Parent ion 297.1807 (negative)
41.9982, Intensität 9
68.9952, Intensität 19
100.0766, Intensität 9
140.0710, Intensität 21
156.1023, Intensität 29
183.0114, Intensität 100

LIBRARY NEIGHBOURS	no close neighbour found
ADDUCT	[M-H]-
FORMULA	C15H26N2O4
FRAGMENTS	156.1023 C8H14NO2-; 140.0710 C7H10NO2-; 100.0766 C5H10NO-; 41.9982 CNO-
DIAGNOSTIC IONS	41.9982 = cyanate
GROUPS	carboxylic acid, amide, piperidine
SMILES	CC(C)(C)C(=O)NCC(=O)N1CCC(CCC(=O)O)CC1
INSTRUMENT	Orbitrap ID-X
COLLISION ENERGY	NCE 60
